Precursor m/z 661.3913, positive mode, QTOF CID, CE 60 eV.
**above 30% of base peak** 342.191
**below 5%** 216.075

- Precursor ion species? [2M+Na]+
- Determine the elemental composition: C16H25N5O2
- What's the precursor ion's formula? C32H50N10NaO4+
- What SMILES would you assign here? O=C(Cn1nc2n(c1=O)CCCCC2)N1CCN(C2CC2)CC1
